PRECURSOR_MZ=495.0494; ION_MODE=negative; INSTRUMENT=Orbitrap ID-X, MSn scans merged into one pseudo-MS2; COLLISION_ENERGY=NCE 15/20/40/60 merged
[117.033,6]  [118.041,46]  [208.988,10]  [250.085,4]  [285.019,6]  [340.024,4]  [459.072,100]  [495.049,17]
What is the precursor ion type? [M+Cl]-. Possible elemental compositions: C14H18ClF4N6O3P (-0.6 ppm), C17H14FN8O5P (-1.9 ppm), C19H17FN6O3S2 (+2.7 ppm), C11H13F5N10O3S (-2.8 ppm), C21H15F3N4O3S (-3.7 ppm); 218 CHNOPSFCl formulas within 5 ppm. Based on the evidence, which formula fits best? C21H15F3N4O3S. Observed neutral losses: ClH (hydrogen chloride) to 459.072. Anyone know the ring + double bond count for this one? 15. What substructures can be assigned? amide, sulfone, benzene ring, pyridine, pyrazole, trifluoromethyl. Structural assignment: O=C(NCc1ccc(S(=O)(=O)c2cccc(C(F)(F)F)c2)cc1)c1cnc2[nH]ncc2c1.
